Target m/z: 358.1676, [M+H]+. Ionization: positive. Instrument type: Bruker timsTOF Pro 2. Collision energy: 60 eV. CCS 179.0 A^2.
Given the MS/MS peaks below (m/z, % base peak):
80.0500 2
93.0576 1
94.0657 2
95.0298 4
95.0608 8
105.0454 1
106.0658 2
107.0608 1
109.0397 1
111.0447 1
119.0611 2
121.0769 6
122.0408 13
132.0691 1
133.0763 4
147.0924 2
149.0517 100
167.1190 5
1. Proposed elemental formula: C18H20FN5O2
2. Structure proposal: Cn1nccc1C1OCCCC1C(=O)NCc1nc2cc(F)ccc2[nH]1
